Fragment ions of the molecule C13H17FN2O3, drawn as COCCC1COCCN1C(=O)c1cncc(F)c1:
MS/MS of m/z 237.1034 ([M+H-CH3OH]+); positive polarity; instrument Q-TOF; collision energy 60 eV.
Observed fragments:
above 30% of base peak: 96.024 / 76.018 | 5-30%: 75.010 / 124.020
Collision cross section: 146.7
